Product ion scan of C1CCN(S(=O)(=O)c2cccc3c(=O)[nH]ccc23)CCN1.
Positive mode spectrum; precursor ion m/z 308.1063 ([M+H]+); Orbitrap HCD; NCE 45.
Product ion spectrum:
44.049|290 C2H6N+
56.049|97 C3H6N+
57.057|55 C3H7N+
58.065|211 C3H8N+
68.049|237 C4H6N+
69.057|179 C4H7N+
70.065|238 C4H8N+
85.076|153 C4H9N2+
99.091|999 C5H11N2+
101.107|47 C5H13N2+
144.044|174 C9H6NO+
146.060|136 C9H8NO+
160.039|65
162.055|179
172.051|59
308.108|51 C14H18N3O3S+
